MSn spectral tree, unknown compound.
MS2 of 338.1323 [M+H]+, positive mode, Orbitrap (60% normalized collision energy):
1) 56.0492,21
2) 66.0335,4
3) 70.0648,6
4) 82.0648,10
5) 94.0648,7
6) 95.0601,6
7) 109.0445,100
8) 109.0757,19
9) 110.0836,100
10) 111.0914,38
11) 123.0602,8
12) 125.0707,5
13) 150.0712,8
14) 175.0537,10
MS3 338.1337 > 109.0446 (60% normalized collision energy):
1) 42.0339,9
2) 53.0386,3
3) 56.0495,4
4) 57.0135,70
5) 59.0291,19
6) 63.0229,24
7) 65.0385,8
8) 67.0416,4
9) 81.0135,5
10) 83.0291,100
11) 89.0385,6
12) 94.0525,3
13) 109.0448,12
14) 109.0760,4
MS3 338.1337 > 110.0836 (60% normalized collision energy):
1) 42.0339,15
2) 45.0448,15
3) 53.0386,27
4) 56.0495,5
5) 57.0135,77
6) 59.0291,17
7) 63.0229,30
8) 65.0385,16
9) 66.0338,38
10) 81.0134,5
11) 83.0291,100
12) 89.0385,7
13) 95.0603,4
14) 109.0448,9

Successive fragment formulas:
C16H21FN3O2S+ -(C9H15N3O2S)-> C7H6F+
C16H21FN3O2S+ -(C10H11FNO2S)-> C6H10N2+
1. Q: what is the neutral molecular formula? C16H20FN3O2S
2. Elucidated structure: Cc1nn(C)c(C)c1S(=O)(=O)N(Cc1ccccc1F)C1CC1
